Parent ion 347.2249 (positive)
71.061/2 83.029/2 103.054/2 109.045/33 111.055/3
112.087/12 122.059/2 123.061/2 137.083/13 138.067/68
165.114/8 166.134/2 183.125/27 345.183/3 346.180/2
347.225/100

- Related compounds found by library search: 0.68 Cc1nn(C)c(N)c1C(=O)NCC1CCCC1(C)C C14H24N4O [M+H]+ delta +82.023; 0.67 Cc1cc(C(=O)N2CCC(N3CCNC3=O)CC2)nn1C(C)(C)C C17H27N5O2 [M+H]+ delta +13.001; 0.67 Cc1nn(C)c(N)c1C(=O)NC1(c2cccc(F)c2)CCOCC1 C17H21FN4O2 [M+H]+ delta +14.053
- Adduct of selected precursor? [M+H]+
- Neutral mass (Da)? 346.2169
- Which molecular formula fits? C19H27FN4O
- Can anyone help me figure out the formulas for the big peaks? 183.125 C8H15N4O+; 138.067 C6H8N3O+; 109.045 C7H6F+
- Characteristic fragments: 109.045 = fluorobenzyl
- Canonical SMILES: c1(CC(C(C)C)N(CC)C(=O)c2c(C)nn(C)c2N)ccc(F)cc1
- Compound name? 5-amino-N-ethyl-N-[1-(4-fluorophenyl)-3-methylbutan-2-yl]-1,3-dimethyl-1H-pyrazole-4-carboxamide
- Which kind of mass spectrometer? Bruker timsTOF Pro 2
- Which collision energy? 20/40/60 eV combined
- CCS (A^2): 180.0
